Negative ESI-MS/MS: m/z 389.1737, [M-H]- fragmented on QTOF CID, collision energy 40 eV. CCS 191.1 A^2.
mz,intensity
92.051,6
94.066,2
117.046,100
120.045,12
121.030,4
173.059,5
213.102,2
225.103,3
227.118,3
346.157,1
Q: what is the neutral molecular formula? C21H22N6O2. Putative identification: 1-benzoyl-N-[(1-phenyl-1H-1,2,3,4-tetrazol-5-yl)methyl]piperidine-2-carboxamide. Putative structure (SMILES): O=C(NCc1nnnn1-c1ccccc1)C1CCCCN1C(=O)c1ccccc1.
